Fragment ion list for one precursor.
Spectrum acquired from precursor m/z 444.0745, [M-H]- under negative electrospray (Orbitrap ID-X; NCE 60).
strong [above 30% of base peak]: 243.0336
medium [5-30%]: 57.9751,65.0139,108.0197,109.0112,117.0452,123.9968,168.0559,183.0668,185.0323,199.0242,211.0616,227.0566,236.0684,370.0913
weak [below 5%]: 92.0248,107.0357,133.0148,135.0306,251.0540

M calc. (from [M-H]-): 444.0745 + 1.0073 = 445.0818 Da
Mass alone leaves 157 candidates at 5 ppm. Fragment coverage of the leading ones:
C13H22F2N5O4PS2 -0.3 ppm, 100%
C14H16FN7O7S +0.4 ppm, 100%
C20H14F3N5O2S -0.6 ppm, 100%
C14H22ClF2N5O3S2 -0.6 ppm, 100%
C12H18F3N7O4S2 +0.9 ppm, 100%
Candidates C20H14F3N5O2S and C14H16FN7O7S share identical fragment coverage; final call C20H14F3N5O2S (-0.6 ppm, RDBE 15).
Peak-by-peak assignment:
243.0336 C11H7N4OS-, loss of C9H6F3NO
135.0306 C5H3N4O-, loss of C15H10F3NOS
107.0357 C4H3N4-, loss of C16H10F3NO2S
57.9751 CNS-, loss of C19H13F3N4O2
Putative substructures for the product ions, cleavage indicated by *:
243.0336 *Sc1nc2[nH]ncc2c(=O)n1-c1ccccc1
135.0306 *c1nc2[nH]ncc2c(=O)n1*
Answer: C20H14F3N5O2S, c1ccccc1-n1c(SCC(=O)Nc2cccc(C(F)(F)F)c2)nc2[nH]ncc2c1=O
